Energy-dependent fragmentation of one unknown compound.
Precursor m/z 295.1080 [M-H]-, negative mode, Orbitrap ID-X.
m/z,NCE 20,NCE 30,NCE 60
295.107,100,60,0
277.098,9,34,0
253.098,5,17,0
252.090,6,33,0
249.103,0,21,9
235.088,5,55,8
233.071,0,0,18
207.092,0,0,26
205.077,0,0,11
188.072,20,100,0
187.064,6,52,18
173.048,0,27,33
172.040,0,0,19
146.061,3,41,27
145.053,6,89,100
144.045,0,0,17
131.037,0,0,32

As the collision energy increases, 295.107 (C17H15N2O3-) gives way to 145.053 (C9H7NO-) as the dominant ion.
Annotated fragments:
277.098 C17H13N2O2-; 253.098 C15H13N2O2-; 252.090 C15H12N2O2-; 249.103 C16H13N2O-; 235.088 C15H11N2O-; 233.071 C15H9N2O-; 188.072 C11H10NO2-; 187.064 C11H9NO2-
Provide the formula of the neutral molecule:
C17H16N2O3
Into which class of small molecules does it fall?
Benzenoids > Phenols > 1-hydroxy-4-unsubstituted benzenoids
Elucidated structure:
Cc1noc(C)c1-c1cc(O)cc(C(O)c2cccnc2)c1
Known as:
OXFBD04
